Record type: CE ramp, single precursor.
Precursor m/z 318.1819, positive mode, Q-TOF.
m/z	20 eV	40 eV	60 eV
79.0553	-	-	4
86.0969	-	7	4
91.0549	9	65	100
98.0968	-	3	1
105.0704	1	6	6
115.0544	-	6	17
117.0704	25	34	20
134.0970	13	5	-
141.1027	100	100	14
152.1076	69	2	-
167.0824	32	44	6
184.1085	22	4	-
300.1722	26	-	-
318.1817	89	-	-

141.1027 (C7H13N2O+) dominates at low energy and 91.0549 (C7H7+) at high energy.
Adduct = [M+H]+
Fragments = 300.1722 C17H22N3O2+, 184.1085 C8H14N3O2+, 167.0824 C8H11N2O2+, 152.1076 C9H14NO+, 141.1027 C7H13N2O+, 134.0970 C9H12N+, 117.0704 C9H9+, 115.0544 C9H7+
Formula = C17H23N3O3
Smiles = CC(C)(C)c1cc(NC(=O)NC(CO)Cc2ccccc2)no1
